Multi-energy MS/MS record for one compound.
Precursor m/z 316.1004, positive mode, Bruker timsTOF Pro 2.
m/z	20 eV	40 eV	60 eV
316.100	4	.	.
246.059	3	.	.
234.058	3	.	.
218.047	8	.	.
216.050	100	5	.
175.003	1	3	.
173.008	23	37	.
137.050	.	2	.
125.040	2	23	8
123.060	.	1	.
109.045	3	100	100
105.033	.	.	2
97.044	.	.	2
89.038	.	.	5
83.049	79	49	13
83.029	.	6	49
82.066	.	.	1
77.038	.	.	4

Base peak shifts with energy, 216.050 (C9H11FNO2S+) first, then 109.045 (C7H6F+) at the top of the ramp.
Q: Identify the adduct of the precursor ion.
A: [M+H]+
Q: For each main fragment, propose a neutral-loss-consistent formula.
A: 216.050 C9H11FNO2S+, 173.008 C7H6FO2S+, 109.045 C7H6F+, 83.049 C5H7O+
Q: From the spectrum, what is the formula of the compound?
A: C14H18FNO4S
Q: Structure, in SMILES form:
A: Cc1cccc(S(=O)(=O)N2CCOCC23CCOC3)c1F
